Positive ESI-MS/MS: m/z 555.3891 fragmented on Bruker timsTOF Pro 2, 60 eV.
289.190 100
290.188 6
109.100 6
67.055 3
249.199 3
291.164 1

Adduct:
[2M+Na]+
Formula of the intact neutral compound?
C15H26N2O2
Molecular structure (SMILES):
OCC1CN(C)CCN1C(=O)CC1CC2CCC1C2
Which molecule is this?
2-{bicyclo[2.2.1]heptan-2-yl}-1-[2-(hydroxymethyl)-4-methylpiperazin-1-yl]ethan-1-one
